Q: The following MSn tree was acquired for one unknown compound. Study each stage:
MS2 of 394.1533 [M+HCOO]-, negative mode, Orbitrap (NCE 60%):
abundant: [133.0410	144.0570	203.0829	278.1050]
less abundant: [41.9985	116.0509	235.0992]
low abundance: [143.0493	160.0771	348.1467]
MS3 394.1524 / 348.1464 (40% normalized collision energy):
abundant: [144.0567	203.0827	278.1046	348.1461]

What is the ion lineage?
C20H20N5O4-, minus CH2O2 gives C19H18N5O2-
{"formula": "C19H19N5O2", "smiles": "CC(C)C(=O)Nc1cccc(NC(=O)c2cccc(-c3ncn[nH]3)c2)c1"}
